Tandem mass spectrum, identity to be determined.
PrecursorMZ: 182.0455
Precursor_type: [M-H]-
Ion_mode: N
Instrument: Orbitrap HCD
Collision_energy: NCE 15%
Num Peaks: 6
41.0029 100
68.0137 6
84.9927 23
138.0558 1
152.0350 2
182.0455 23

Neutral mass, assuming [M-H]-: 182.0455 + 1.0073 = 183.0528 Da.
Exam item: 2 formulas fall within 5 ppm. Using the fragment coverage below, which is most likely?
C6H11F2NOS -0.9 ppm, 99%
C8H9NO4 -2.1 ppm, 100%
C8H9NO4 explains m/z 138.0558 as C7H8NO2-, a fragment for which C6H11F2NOS has no subformula.
Highest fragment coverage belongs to C8H9NO4, which deviates by -2.1 ppm and has RDBE 5.
Key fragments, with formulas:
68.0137 C3H2NO-, loss of C5H6O3
41.0029 C2HO-, loss of C6H7NO3
Fragments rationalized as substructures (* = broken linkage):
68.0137 *c1conc1*
In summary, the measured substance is CC1(c2nocc2C(=O)O)COC1, of composition C8H9NO4.
